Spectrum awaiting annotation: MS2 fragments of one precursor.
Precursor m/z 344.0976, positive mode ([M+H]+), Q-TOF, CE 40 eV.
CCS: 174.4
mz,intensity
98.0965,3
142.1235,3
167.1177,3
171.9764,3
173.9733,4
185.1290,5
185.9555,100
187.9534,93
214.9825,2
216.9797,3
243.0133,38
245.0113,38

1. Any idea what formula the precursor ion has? C14H23BrN3O2+
2. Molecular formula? C14H22BrN3O2
3. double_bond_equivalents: 5
4. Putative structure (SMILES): C(CCNC(=O)c1cc(Br)cn1C)N1CCC(O)CC1
5. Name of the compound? 4-bromo-N-[3-(4-hydroxypiperidin-1-yl)propyl]-1-methyl-1H-pyrrole-2-carboxamide
